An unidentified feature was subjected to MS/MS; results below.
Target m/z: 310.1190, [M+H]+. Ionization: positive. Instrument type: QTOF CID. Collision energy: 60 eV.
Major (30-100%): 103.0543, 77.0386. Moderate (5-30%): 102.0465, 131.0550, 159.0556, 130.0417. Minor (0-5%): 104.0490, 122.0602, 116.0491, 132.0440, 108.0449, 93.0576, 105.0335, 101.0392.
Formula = C17H15N3O3
Smiles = c1cccc2c(CC(=O)Nc3ccc(OC)cc3)n[nH]c(=O)c12
